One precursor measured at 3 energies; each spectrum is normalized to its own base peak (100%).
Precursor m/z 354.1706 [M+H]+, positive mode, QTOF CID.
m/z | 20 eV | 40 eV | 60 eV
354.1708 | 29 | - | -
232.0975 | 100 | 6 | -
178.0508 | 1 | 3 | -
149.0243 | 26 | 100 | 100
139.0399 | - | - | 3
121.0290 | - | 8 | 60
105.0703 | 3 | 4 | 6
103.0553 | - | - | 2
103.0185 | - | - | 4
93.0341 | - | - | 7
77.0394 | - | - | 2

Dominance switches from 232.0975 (C13H14NO3+) to 149.0243 (C8H5O3+) across the collision energy range.
Question: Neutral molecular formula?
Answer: C21H23NO4
Question: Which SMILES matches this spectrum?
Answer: N1(C(=O)c2ccc(C(=O)O)cc2)CCC(OCCc2ccccc2)CC1
Question: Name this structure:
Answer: 4-[4-(2-phenylethoxy)piperidine-1-carbonyl]benzoic acid
